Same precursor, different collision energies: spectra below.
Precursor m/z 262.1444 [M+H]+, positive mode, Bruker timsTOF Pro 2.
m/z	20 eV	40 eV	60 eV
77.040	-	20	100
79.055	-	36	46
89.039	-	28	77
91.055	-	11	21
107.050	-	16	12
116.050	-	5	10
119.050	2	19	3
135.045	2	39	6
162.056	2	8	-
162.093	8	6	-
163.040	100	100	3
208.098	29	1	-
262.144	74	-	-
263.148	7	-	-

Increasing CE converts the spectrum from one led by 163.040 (C9H7O3+) to one led by 77.040 (C6H5+).
FORMULA: C15H19NO3
SMILES: CCN(CC1CC1)C(=O)c1cccc(CC(=O)O)c1
